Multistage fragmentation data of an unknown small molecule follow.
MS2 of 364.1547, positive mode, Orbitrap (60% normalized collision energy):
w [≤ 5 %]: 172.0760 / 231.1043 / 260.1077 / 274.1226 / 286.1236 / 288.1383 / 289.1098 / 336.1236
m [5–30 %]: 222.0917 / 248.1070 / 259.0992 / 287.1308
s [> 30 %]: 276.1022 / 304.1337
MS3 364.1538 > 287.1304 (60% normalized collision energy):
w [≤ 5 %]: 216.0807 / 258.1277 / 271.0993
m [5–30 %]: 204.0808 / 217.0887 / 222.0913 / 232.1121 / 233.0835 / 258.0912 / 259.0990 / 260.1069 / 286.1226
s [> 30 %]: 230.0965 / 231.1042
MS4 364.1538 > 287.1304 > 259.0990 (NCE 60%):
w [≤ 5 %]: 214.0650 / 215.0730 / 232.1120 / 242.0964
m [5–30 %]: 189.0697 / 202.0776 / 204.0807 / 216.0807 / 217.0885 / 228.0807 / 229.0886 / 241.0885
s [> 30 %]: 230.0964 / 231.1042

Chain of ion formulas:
C22H22NO4+ -(C2H5O3)-> C20H17NO+ -(C2H4)-> C18H13NO+
{"adduct": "[M+H]+", "formula": "C22H21NO4", "smiles": "COC(=O)C(O)c1c(C)nc2ccccc2c1-c1ccc2c(c1)CCCO2"}
